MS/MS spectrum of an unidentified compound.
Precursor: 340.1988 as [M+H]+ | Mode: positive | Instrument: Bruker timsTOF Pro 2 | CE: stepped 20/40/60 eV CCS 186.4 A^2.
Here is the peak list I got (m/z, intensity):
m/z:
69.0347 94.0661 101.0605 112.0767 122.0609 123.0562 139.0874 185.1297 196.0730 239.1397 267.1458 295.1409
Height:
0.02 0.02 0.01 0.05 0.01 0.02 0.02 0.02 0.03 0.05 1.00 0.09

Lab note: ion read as [M+H]+, so M = 340.1988 - 1.0073 = 339.1915 Da.
With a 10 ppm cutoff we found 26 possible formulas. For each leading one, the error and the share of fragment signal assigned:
C12H26FN5O5 -0.8 ppm, 100%
C15H25N5O4 +2.6 ppm, 100%
C13H22FN9O -4.7 ppm, 98%
C15H25F4N3O -5.5 ppm, 96%
C14H28F2N3O2P +8.3 ppm, 98%
Result: C15H25N5O4 (+2.6 ppm, RDBE 6). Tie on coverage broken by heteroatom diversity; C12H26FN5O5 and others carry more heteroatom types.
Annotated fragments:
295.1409 C13H19N4O4+, loss of dimethylamine or ethylamine (C2H7N)
267.1458 C12H19N4O3+, loss of C3H7NO
196.0730 C8H10N3O3+, loss of C7H16N2O
112.0767 C6H10NO+, loss of C9H16N4O3
Matched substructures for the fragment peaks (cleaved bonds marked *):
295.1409 *C(=O)C(NC(=O)c1cn(C2COCC2OC)nn1)C(C)C
267.1458 *C(NC(=O)c1cn(C2COCC2OC)nn1)C(C)C
196.0730 *C(=O)c1cn(C2COCC2OC)nn1
All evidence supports C15H25N5O4 with the connectivity CCNC(=O)C(NC(=O)c1cn(C2COCC2OC)nn1)C(C)C.
